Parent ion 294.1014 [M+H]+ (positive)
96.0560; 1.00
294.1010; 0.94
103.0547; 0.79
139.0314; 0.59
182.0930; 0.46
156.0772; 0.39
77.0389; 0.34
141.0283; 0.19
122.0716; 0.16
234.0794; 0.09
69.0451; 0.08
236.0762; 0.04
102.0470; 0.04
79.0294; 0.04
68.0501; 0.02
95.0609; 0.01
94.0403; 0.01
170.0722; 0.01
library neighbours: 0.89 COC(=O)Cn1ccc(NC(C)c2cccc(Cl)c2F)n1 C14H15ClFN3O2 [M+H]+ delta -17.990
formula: C14H16ClN3O2
fragments: 182.0930 C8H12N3O2+, 156.0772 C6H10N3O2+, 139.0314 C8H8Cl+, 103.0547 C8H7+, 96.0560 C4H6N3+
rdbe: 8
smiles: COC(=O)Cn1ccc(NC(C)c2ccccc2Cl)n1
name: methyl 2-(3-{[1-(2-chlorophenyl)ethyl]amino}-1H-pyrazol-1-yl)acetate
instrument: Bruker timsTOF Pro 2
collision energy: stepped 20/40/60 eV
ccs: 161.2
